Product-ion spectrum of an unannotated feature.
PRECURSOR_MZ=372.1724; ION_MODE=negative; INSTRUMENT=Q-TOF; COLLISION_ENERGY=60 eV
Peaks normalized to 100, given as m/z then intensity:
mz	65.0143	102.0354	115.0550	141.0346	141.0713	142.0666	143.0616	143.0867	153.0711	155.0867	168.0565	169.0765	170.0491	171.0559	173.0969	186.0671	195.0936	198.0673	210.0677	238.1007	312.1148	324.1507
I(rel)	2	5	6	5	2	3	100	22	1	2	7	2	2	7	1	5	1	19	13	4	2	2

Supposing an [M-H]- ion, M works out to 372.1724 + 1.0073 = 373.1797 Da.
Formula: C23H23N3O2, +1.7 ppm, RDBE 14 (one of 69 candidates at 10 ppm).
Consistent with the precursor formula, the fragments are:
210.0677 C12H8N3O-, loss of C11H14O
198.0673 C11H8N3O-, loss of C12H14O
171.0559 C10H7N2O-, loss of C13H15NO
143.0867 C11H11-, loss of C12H11N3O2
143.0616 C9H7N2-, loss of C14H15NO2
Cleaved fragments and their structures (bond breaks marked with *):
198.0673 *CN(*)C(=O)c1cc(-c2ccccc2)[nH]n1
171.0559 *C(=O)c1cc(-c2ccccc2)[nH]n1
143.0616 *c1cc(-c2ccccc2)[nH]n1
Candidate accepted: O=C(c1cc(-c2ccccc2)[nH]n1)N1CC(c2ccccc2)C2COCCC21, C23H23N3O2.
